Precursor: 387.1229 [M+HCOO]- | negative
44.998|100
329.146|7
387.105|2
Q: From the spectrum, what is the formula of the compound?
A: C15H22N2O5S
Q: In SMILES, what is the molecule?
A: c1ccc(OC)c(S(=O)(=O)N2CC(O)C(N3CCOCC3)C2)c1
Q: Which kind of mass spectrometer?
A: Orbitrap ID-X
Q: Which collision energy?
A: NCE 15
